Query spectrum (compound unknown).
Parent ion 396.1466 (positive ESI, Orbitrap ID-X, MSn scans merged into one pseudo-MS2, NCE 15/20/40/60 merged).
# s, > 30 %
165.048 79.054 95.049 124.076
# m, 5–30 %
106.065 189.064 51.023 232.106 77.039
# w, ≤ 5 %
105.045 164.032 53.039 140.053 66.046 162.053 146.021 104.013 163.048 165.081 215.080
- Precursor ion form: [M+H]+
- Chemical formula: C18H20F3N5S
- Class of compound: Organoheterocyclic compounds > Diazinanes > Piperazines
- SMILES: Cc1cc(C)nc(NC(=S)N2CCN(c3ccc(C(F)(F)F)cn3)CC2)c1
